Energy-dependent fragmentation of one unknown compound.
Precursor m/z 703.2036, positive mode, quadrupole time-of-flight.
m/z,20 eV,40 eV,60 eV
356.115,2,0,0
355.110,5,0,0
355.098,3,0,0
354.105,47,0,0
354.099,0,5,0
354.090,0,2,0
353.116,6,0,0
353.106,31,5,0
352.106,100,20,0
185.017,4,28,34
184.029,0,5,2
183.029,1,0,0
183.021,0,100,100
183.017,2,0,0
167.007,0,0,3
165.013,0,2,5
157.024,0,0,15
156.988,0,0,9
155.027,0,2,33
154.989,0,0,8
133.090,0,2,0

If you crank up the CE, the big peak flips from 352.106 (C16H19ClN3O4+) to 183.021 (C9H8ClO2+).
{"adduct": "[2M+H]+", "fragments": "352.106 C16H19ClN3O4+; 183.021 C9H8ClO2+; 155.027 C8H8ClO+", "formula": "C16H18ClN3O4", "smiles": "CCOc1cc(Cl)ccc1C(=O)N1CC(O)CC1c1nc(C)no1"}
